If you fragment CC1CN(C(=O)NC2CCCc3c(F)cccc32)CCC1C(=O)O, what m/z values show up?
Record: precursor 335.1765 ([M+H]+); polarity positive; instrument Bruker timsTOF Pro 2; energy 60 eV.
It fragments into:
ABUNDANT (above 30% of base peak): m/z 109.045; 149.077
LESS ABUNDANT (5-30%): m/z 81.070; 98.097; 126.092; 129.070; 134.053; 147.061
LOW ABUNDANCE (below 5%): m/z 79.054; 83.029; 93.058; 108.081; 121.046; 127.054; 128.062; 133.045
